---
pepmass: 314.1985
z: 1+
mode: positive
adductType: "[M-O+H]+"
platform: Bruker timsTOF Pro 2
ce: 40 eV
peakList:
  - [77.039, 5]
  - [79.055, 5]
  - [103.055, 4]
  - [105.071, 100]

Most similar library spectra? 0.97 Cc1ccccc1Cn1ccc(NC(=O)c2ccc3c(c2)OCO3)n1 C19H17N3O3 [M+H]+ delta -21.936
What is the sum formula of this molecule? C17H23N5O2
Single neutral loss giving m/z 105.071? C9H15N5O
Functional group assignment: tertiary amine; urea; benzene ring; piperazine
Resolved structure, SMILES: Cc1noc(CCNC(=O)N2CCN(C)CC2c2ccccc2)n1
